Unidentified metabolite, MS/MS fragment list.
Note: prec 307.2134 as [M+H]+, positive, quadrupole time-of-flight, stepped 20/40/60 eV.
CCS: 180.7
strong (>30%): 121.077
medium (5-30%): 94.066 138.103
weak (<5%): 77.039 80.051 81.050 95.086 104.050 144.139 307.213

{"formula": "C16H26N4O2", "smiles": "COCC1CCC(NC(=O)NC2CCCc3cn[nH]c32)CC1"}
